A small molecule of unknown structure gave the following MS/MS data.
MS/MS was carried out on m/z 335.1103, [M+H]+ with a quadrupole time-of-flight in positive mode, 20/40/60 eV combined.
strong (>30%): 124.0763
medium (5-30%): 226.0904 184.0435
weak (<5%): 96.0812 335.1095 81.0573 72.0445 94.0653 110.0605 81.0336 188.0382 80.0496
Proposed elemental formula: C13H22N2O4S2. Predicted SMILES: CC(C)N(C)C(=O)CSCc1ccc(S(=O)(=O)N(C)C)o1. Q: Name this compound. 2-({[5-(dimethylsulfamoyl)furan-2-yl]methyl}sulfanyl)-N-methyl-N-(propan-2-yl)acetamide.
